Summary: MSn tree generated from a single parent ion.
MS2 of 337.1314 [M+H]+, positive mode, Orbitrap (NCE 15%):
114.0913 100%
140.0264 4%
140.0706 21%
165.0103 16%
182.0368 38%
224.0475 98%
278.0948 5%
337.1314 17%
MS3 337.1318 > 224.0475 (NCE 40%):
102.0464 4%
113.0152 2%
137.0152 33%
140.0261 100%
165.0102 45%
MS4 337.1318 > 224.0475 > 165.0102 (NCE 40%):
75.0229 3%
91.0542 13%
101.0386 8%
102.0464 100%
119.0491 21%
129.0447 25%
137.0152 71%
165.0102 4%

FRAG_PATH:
C17H22ClN2O3+ -(C6H11NO)-> C11H11ClNO2+ -(C2H5NO)-> C9H6ClO+
Give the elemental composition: C17H21ClN2O3. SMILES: CC(=O)NC(CC(=O)N1CCOCC12CC2)c1ccc(Cl)cc1.
